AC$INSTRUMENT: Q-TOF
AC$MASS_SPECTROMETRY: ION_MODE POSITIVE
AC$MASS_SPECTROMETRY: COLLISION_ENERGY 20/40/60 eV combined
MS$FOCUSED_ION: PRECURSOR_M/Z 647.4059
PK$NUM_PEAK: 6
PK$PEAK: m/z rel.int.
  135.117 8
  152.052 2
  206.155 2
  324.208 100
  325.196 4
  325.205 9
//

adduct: [2M+H]+
neutral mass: 323.1998
formula: C20H25N3O
fragments: 324.208 C20H26N3O+; 135.117 C10H15+
rdbe: 10
smiles: N#CCCN(C(=O)Cc1cccnc1)C12CC3CC(CC(C3)C1)C2
